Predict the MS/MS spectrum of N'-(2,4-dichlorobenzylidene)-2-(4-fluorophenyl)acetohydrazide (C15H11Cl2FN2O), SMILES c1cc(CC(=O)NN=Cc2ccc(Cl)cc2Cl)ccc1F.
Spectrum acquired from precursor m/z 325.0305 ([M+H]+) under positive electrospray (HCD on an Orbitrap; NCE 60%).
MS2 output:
m/z = 58.065, 91.054, 109.044, 124.055, 171.971, 172.967, 188.997
Int. = 245, 204, 999, 156, 455, 258, 167
ion = -, C7H7+, C7H6F+, C7H7FN+, C7H4Cl2N+, -, -
